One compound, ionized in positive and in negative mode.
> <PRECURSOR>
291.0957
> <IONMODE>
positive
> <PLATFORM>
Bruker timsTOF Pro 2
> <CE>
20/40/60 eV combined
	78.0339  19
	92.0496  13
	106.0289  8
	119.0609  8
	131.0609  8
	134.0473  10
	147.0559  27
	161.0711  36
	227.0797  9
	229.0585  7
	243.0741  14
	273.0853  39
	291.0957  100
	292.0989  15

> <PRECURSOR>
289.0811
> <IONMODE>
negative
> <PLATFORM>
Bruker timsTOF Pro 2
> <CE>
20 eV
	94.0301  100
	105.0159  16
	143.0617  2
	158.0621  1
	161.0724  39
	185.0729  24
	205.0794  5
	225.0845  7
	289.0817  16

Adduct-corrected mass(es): 290.0884 from 291.0957 as [M+H]+, 290.0884 from 289.0811 as [M-H]-.
FORMULA: C12H13F3N2O3
FRAGMENTS: from the [M-H]- precursor, 225.0845 C11H11F2N2O-; 161.0724 C9H9N2O-; 105.0159 C4H3F2O-; 94.0301 C5H4NO-
SMILES: O=C(O)c1cccnc1N1CCOC(CC(F)(F)F)C1
